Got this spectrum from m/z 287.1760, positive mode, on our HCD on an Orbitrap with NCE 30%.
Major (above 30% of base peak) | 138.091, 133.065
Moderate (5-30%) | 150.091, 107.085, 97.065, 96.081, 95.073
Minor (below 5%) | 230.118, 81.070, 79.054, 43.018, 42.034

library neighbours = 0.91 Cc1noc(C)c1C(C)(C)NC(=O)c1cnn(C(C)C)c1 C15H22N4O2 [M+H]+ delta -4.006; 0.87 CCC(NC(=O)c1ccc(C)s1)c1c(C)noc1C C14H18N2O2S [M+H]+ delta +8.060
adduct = [M+H]+
candidate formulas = C8H24FN6O2P (+1.7 ppm), C14H23FN2O3 (-1.9 ppm), C17H22N2O2 (+2.1 ppm), C7H20F2N8O2 (+3.5 ppm), C7H23FN8OS (-4.3 ppm); 11 CHNOPSFCl formulas within 5 ppm
formula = C17H22N2O2
precursor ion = C17H23N2O2+
fragments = 150.091 C9H12NO+, 138.091 C8H12NO+, 133.065 C9H9O+, 107.085 C8H11+, 96.081 C6H10N+
rdbe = 8
groups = amide, benzene ring
smiles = CCC(NC(=O)c1ccc(C)cc1C)c1c(C)noc1C
